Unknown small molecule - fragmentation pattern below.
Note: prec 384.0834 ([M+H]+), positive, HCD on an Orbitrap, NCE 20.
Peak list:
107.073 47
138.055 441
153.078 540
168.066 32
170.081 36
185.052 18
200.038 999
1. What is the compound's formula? C16H15F2N3O4S
2. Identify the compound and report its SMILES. COc1ccnc(C[S+]([O-])c2nc3ccc(OC(F)F)cc3[nH]2)c1OC
3. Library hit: pantoprazole
